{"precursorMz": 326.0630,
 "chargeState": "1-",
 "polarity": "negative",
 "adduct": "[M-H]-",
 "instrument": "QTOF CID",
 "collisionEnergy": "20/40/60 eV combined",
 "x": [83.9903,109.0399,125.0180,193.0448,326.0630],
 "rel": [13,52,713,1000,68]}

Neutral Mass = 327.0711
Formula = C13H17N3O3S2
Smiles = C1Cc2nc(NC(=O)C3CC3)sc2CN1S(=O)(=O)C1CC1
Name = N-[5-(cyclopropanesulfonyl)-4H,5H,6H,7H-[1,3]thiazolo[5,4-c]pyridin-2-yl]cyclopropanecarboxamide
